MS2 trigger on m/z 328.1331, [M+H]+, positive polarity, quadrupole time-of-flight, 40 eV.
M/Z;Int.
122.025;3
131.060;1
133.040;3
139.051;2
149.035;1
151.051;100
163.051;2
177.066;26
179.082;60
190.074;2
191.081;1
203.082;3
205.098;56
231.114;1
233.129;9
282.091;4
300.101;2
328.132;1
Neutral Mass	327.1253
Formula	C14H21N3O4S
Fragments	205.098 C11H13N2O2+, 179.082 C9H11N2O2+, 151.051 C7H7N2O2+
Smiles	CCOC(=O)c1ccc(N2CCC(NS(C)(=O)=O)CC2)nc1
Name	ethyl 6-(4-methanesulfonamidopiperidin-1-yl)pyridine-3-carboxylate
